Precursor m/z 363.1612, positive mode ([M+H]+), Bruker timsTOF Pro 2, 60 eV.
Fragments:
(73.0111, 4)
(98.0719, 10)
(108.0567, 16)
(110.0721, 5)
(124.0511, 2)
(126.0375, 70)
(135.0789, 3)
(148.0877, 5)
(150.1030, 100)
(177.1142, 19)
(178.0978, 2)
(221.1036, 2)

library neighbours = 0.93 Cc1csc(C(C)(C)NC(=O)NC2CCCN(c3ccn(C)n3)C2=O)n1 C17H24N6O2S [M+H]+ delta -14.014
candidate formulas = C14H25F3O7 (-3.6 ppm), C16H22N6O2S (+3.9 ppm), C13H28F2N2O3S2 (+8.2 ppm); 81 CHNOPSFCl formulas within 10 ppm
formula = C16H22N6O2S
precursor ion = C16H23N6O2S+
rdbe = 9
smiles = Cc1csc(C(C)NC(=O)NC2CCCN(c3ccn(C)n3)C2=O)n1
